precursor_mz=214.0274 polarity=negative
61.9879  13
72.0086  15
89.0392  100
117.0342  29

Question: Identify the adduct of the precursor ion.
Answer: [M-H]-
Question: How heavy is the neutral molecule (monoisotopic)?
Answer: 215.0349
Question: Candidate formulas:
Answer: C7H12ClF2NS (-0.1 ppm), C9H10ClNO3 (-1.1 ppm), C7H6FN3O4 (+2.1 ppm), C4H11Cl2N5O (+2.8 ppm), C5H8F3N3OS (+3.1 ppm); 7 CHNOPSFCl formulas within 5 ppm
Question: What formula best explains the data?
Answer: C9H10ClNO3
Question: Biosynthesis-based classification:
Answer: Amino acids and Peptides; Small peptides; Aminoacids
Question: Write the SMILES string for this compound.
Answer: c1(CC(N)C(=O)O)ccc(O)c(Cl)c1
Question: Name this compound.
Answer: 3-Chloro-L-tyrosine
Question: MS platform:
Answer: Orbitrap ID-X
Question: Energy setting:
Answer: 60% (normalized)
